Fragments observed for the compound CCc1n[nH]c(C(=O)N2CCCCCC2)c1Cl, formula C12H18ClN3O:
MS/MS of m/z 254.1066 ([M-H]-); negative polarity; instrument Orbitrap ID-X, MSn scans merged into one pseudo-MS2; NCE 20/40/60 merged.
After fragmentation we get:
mz,intensity
254.107,100
129.022,14
73.980,7
113.999,3
98.975,3
72.972,2
